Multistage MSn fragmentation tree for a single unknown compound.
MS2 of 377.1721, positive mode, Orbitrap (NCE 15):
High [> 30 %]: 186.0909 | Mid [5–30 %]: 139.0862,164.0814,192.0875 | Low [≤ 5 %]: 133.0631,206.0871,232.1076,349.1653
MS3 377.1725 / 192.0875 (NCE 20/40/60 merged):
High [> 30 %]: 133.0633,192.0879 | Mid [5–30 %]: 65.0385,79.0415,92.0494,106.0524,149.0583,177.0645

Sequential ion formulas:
C20H21N6O2+, minus C12H11NO gives C8H10N5O+
{"adduct": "[M+H]+", "formula": "C20H20N6O2", "smiles": "COc1ccc(NC(=O)CCCc2c[nH]c3ccccc23)cc1-n1cnnn1", "name": "4-(1H-indol-3-yl)-N-[4-methoxy-3-(1H-tetrazol-1-yl)phenyl]butanamide"}
